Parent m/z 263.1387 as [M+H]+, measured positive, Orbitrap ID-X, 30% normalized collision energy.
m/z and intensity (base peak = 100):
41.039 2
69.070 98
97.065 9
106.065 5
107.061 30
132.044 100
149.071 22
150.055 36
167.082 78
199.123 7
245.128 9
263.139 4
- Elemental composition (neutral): C14H18N2O3
- Functional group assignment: carboxylic acid; amide; pyridine
- Which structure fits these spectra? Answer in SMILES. O=C(O)CC(NC(=O)C1CCCC1)c1ccccn1
